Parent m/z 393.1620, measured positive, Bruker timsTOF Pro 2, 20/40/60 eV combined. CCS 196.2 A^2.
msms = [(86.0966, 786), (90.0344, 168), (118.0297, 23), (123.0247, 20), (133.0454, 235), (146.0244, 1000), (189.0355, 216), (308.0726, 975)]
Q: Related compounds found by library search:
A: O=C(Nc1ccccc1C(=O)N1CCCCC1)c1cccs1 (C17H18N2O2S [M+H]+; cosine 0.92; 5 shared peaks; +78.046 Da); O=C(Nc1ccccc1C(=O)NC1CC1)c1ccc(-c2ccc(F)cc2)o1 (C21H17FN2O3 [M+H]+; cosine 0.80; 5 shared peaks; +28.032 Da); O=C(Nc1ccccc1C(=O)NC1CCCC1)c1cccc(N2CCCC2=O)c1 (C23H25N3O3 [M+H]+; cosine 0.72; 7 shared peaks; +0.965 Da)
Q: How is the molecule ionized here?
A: [M+H]+
Q: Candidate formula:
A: C23H21FN2O3
Q: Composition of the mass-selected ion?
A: C23H22FN2O3+
Q: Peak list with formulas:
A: 308.0726 C18H11FNO3+, 189.0355 C11H6FO2+, 133.0454 C9H6F+, 90.0344 C6H4N+, 86.0966 C5H12N+
Q: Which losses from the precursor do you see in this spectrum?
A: C5H11N (piperidine) to 308.0726
Q: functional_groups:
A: amide; benzene ring; piperidine; furan; aryl fluoride
Q: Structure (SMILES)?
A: O=C(Nc1ccccc1C(=O)N1CCCCC1)c1ccc(-c2ccccc2F)o1
